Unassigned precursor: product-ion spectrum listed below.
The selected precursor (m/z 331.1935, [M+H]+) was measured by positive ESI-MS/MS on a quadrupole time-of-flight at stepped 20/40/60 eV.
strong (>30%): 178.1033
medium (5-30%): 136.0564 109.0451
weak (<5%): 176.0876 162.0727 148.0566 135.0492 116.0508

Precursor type [M+H]+; M(neutral) = 331.1935 - 1.0073 = 330.1862 Da.
Accurate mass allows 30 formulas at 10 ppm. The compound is C18H23FN4O (+1.9 ppm, 9 rings plus double bonds).
MS2 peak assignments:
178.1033 C11H13FN+, loss of C7H11N3O
136.0564 C8H7FN+, loss of C10H17N3O
109.0451 C7H6F+, loss of C11H18N4O; fluorobenzyl
Candidate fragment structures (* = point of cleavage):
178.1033 *Cc1c(F)cccc1N1CCCC1
109.0451 *Cc1c(*)cccc1F
The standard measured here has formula C18H23FN4O and structure OC1CC(NCc2c(F)cccc2N2CCCC2)C1n1cccn1.
